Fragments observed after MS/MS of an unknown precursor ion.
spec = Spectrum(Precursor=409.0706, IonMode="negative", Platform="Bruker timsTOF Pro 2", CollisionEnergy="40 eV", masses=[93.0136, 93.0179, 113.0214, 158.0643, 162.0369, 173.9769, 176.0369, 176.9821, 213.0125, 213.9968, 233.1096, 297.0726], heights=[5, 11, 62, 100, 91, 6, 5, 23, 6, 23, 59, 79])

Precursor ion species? [M+HCOO]-. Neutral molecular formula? C14H18F2N2O3S2. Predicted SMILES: CCC(C)NC(=O)C1CSCN1S(=O)(=O)c1ccc(F)cc1F.
